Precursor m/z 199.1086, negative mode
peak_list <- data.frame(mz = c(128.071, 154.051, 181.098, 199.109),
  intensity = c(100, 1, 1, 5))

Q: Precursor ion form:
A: [M-H]-
Q: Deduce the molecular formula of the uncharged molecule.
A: C9H16N2O3
Q: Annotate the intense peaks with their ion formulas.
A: 128.071 C6H10NO2-
Q: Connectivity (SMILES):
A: CCNC(=O)NC1(C(=O)O)CCCC1
Q: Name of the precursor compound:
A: 1-[(ethylcarbamoyl)amino]cyclopentane-1-carboxylic acid
Q: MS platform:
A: Orbitrap ID-X
Q: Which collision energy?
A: 15% (normalized)
